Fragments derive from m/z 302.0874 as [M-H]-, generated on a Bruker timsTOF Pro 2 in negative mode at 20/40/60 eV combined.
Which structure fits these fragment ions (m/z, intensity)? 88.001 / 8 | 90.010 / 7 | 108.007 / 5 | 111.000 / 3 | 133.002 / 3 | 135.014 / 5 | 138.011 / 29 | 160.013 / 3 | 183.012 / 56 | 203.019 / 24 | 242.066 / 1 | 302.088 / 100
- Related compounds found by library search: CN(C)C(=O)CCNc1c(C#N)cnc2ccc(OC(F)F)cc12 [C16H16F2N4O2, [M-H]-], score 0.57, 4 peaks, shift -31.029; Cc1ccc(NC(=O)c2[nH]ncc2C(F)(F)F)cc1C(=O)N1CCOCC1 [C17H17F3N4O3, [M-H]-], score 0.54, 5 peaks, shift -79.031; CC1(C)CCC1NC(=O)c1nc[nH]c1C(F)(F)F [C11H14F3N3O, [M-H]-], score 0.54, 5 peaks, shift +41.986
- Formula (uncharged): C11H12F3N5O2
- Deduced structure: CC(=O)NC(C)(C)c1noc(-c2[nH]ncc2C(F)(F)F)n1
